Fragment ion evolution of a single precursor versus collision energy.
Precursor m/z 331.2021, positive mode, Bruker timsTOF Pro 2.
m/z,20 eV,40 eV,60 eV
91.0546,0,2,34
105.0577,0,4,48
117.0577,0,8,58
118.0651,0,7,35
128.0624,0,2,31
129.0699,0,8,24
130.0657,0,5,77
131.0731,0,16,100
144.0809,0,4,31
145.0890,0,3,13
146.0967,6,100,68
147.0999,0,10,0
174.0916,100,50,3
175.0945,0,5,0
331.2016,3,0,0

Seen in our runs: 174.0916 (C11H12NO+) tops the low-energy scan, 131.0731 (C9H9N+) tops the high-energy scan.
Q: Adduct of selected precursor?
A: [M+H]+
Q: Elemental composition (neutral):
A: C19H26N2O3
Q: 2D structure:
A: C1C(O)C2(CCOCC2)C1NC(=O)c1cc(C2CC2)[nH]c1C1CC1
Q: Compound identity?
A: 2,5-dicyclopropyl-N-[(1R,3R)-3-hydroxy-7-oxaspiro[3.5]nonan-1-yl]-1H-pyrrole-3-carboxamide
